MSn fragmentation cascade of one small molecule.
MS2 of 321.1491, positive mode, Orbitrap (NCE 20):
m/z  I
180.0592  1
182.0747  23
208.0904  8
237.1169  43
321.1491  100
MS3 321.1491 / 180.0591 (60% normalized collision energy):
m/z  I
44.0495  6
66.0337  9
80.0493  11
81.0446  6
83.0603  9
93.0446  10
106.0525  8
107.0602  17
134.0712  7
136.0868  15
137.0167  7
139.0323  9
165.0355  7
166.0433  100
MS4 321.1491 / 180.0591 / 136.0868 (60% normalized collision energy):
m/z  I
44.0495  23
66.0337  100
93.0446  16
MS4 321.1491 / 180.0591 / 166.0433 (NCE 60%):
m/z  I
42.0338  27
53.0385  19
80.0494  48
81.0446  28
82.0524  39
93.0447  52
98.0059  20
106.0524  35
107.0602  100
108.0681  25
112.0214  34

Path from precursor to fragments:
C14H21N6OS+, minus C6H11N3O gives C8H10N3S+, minus CS gives C7H10N3+
C14H21N6OS+, minus C6H11N3O gives C8H10N3S+, minus CH2 gives C7H8N3S+
Question: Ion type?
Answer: [M+H]+
Question: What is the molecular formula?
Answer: C14H20N6OS
Question: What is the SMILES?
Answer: CSc1ncc(C)c(N2CCN(Cc3noc(C)n3)CC2)n1
Question: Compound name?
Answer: 5-methyl-4-{4-[(5-methyl-1,2,4-oxadiazol-3-yl)methyl]piperazin-1-yl}-2-(methylsulfanyl)pyrimidine
